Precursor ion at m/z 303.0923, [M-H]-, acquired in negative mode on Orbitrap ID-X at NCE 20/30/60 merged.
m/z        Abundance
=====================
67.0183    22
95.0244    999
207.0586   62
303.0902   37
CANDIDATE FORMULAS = C14H16N4O2S (+0.6 ppm), C22H12N2 (-1.6 ppm), C9H11F3N8O (-4.0 ppm), C11H14F2N4O4 (+4.2 ppm); 27 CHNOPSFCl formulas within 5 ppm
FORMULA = C14H16N4O2S
FRAGMENTS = 95.0244 C4H3N2O-
SMILES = O=C(Nc1cccs1)N1CCCC(Oc2cccnn2)C1
